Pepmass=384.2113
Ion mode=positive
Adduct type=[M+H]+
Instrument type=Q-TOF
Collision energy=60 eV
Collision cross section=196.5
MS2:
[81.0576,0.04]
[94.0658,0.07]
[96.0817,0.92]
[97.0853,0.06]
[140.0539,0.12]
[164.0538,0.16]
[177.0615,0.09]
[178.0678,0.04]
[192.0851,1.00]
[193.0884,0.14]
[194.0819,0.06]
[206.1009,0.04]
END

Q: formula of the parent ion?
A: C22H30N3OS+
Q: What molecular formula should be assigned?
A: C22H29N3OS
Q: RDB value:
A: 10
Q: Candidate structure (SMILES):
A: Cc1cccc(C)c1NC(=O)CN1CCC(c2nc3c(s2)CCCC3)CC1
